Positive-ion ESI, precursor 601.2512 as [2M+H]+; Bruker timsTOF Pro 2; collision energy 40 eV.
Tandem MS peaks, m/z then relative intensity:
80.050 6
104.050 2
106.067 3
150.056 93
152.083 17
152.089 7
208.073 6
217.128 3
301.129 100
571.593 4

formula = C15H16N4O3
precursor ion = C30H33N8O6+
fragments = 301.129 C15H17N4O3+; 152.083 C7H10N3O+; 150.056 C8H8NO2+
groups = carboxylic acid, amide, pyridine, pyrimidine
smiles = Cc1ncc(C(=O)NC(Cc2ccncc2)C(=O)O)c(C)n1
name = 2-[(2,4-dimethylpyrimidin-5-yl)formamido]-3-(pyridin-4-yl)propanoic acid
